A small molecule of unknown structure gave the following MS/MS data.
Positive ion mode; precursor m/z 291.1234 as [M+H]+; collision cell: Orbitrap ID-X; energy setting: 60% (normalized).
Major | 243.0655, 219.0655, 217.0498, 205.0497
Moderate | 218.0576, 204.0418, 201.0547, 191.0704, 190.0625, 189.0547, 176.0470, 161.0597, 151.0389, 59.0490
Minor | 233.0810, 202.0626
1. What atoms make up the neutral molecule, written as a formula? C16H18O5
2. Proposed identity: 5-O-Methylvisamminol
3. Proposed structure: COc1c2c(cc3oc(C)cc(=O)c13)OC(C(C)(C)O)C2
